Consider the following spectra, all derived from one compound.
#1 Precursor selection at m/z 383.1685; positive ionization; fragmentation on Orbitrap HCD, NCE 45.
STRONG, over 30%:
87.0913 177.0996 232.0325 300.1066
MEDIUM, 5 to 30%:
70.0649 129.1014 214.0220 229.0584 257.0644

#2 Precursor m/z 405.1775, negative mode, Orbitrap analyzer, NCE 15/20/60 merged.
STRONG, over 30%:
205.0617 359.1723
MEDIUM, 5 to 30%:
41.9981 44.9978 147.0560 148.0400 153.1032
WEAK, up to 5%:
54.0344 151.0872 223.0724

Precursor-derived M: 360.1793 from 383.1685 as [M+Na]+; 360.1793 from 405.1775 as [M+HCOO]-.
MolecularFormula:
C18H24N4O4
Fragmentation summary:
from the [M+Na]+ precursor, 229.0584 C10H10N2NaO3+, 177.0996 C8H14N2NaO+, 129.1014 C6H13N2O+, 87.0913 C4H11N2+, 70.0649 C4H8N+
Structural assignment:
NC(=O)COc1cccc(CNC(=O)N2CCCC2C(=O)NC2CC2)c1
